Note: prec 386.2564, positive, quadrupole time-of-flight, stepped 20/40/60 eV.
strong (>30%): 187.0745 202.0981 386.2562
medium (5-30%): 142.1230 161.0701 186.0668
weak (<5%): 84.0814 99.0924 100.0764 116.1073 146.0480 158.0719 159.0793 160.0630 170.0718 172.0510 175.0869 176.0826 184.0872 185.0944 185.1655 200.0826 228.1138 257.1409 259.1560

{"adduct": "[M+H]+", "fragments": "259.1560 C14H19N4O+, 228.1138 C13H14N3O+, 202.0981 C11H12N3O+, 186.0668 C10H8N3O+, 161.0701 C9H9N2O+, 142.1230 C8H16NO+, 84.0814 C5H10N+", "formula": "C21H31N5O2", "smiles": "COc1cccc2ncnc(N3CCN(CC4CN(C(C)C)CCO4)CC3)c12"}
